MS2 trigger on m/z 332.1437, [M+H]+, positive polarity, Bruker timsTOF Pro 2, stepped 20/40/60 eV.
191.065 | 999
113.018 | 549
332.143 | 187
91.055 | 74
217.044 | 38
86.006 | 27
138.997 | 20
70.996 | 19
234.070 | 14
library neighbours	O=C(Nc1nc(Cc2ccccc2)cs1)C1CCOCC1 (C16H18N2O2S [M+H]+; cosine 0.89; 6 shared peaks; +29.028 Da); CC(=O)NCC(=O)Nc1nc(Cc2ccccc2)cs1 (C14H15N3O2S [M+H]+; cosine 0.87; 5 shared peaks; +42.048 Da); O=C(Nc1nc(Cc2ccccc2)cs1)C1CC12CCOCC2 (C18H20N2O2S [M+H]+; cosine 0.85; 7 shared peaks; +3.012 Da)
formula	C17H21N3O2S
fragments	191.065 C10H11N2S+; 113.018 C4H5N2S+; 91.055 C7H7+
groups	alcohol; urea; benzene ring; thiazole
smiles	O=C(Nc1nc(Cc2ccccc2)cs1)NC1CCC(O)CC1
